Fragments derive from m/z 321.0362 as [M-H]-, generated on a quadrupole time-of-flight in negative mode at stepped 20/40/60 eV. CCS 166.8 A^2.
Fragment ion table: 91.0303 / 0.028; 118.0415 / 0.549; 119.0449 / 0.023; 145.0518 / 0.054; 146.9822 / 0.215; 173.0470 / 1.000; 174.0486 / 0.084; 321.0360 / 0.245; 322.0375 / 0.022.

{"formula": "C14H9ClF2N4O", "smiles": "Clc1cc(F)c(F)cc1C(=O)NCc1nnc2ccccn12", "name": "2-chloro-4,5-difluoro-N-({[1,2,4]triazolo[4,3-a]pyridin-3-yl}methyl)benzamide"}
